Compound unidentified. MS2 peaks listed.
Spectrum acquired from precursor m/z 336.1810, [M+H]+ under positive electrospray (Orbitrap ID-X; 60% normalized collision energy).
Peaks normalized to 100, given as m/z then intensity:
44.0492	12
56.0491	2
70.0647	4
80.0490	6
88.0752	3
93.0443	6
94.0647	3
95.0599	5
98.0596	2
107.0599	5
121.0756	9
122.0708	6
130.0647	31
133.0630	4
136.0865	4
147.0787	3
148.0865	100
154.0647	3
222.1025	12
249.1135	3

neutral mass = 335.1746
precursor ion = C19H22N5O+
fragments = 222.1025 C14H12N3+, 148.0865 C8H10N3+, 130.0647 C9H8N+, 121.0756 C7H9N2+, 44.0492 C2H6N+
diagnostic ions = 130.0647 = indolylmethyl (quinolinium)
formula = C19H21N5O
rdbe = 12
groups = amide, aniline nitrogen, benzene ring, indole
smiles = Cc1ccc(N2CC(N(C)C(=O)Cc3c[nH]c4ccccc34)C2)nn1
